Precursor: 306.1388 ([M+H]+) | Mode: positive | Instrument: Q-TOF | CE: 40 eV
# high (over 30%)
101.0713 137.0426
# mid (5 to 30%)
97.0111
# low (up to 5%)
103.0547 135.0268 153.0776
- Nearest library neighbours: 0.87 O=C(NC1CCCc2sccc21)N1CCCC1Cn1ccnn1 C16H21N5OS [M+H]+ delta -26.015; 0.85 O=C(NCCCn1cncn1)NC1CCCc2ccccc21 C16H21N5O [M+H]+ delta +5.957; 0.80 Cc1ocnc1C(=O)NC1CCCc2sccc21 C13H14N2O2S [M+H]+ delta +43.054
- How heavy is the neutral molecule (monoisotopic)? 305.1310
- Formulas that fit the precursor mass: C14H19N5OS (+1.6 ppm), C8H21F2N5O3S (-5.9 ppm), C16H17F2N3O (-8.0 ppm), C8H19ClF3N7 (-9.0 ppm); 27 CHNOPSFCl formulas within 10 ppm
- Neutral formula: C14H19N5OS
- Label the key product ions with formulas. 137.0426 C8H9S+; 135.0268 C8H7S+; 101.0713 C4H9N2O+; 97.0111 C5H5S+
- Which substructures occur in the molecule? urea, thiophene
- Proper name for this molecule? 1-(4,5,6,7-tetrahydro-1-benzothiophen-4-yl)-3-[1-(1H-1,2,4-triazol-1-yl)propan-2-yl]urea
- Write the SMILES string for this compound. CC(Cn1cncn1)NC(=O)NC1CCCc2sccc21
